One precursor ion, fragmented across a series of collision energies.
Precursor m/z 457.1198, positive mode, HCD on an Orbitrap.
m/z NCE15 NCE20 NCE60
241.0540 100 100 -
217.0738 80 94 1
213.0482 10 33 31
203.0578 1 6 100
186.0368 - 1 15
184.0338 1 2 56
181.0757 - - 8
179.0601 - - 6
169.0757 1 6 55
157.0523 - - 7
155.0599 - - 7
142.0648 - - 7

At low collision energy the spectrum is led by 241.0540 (C12H9N4S+); at high energy, 203.0578 (C8H12ClN2O2+) takes over.
ADDUCT: [M+H]+
FORMULA: C21H21ClN6O2S
SMILES: CCCCc1nc(Cl)c(C(=O)OC)n1Cc1ccc(-c2ccccc2-c2nn[nH]n2)s1
